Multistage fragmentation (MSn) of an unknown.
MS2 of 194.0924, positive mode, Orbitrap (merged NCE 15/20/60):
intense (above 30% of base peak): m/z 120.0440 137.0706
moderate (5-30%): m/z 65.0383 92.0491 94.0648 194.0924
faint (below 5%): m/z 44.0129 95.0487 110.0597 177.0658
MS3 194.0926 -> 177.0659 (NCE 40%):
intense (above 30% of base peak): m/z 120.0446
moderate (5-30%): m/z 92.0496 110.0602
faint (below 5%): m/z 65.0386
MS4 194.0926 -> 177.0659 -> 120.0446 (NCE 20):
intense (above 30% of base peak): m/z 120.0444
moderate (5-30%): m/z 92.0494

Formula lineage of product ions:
C9H12N3O2+ -(H3N)-> C9H9N2O2+ -(C2H3NO)-> C7H6NO+
Ion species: [M+H]+. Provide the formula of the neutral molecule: C9H11N3O2. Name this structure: 4-(2-aminoacetamido)benzamide. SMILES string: NCC(=O)Nc1ccc(C(N)=O)cc1.
